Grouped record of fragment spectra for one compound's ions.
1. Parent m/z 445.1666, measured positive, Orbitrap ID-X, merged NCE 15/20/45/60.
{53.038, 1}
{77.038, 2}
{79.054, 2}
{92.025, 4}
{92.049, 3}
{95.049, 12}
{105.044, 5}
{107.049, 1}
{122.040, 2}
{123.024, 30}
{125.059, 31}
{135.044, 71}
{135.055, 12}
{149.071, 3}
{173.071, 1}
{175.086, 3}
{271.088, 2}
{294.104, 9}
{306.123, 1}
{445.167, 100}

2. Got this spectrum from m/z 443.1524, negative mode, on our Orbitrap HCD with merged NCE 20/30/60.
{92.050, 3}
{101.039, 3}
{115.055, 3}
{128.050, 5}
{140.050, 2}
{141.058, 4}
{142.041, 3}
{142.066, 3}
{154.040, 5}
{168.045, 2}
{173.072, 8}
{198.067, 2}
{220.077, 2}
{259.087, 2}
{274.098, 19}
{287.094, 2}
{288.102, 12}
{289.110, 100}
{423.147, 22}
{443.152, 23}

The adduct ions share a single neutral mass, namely 444.1593 from 445.1666 as [M+H]+; 444.1597 from 443.1524 as [M-H]-.
{"formula": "C25H21FN4O3", "fragments": "from the [M-H]- precursor, 423.147 C25H19N4O3-; 289.110 C17H13N4O-; 274.098 C17H12N3O-; 173.072 C10H9N2O-; 92.050 C6H6N-", "name": "N'-[(2-fluorophenyl)(5-hydroxy-3-methyl-1-phenyl-1H-pyrazol-4-yl)methylene]-3-methoxybenzohydrazide", "smiles": "COc1cccc(C(=O)NN=C(c2ccccc2F)c2c(C)[nH]n(-c3ccccc3)c2=O)c1"}
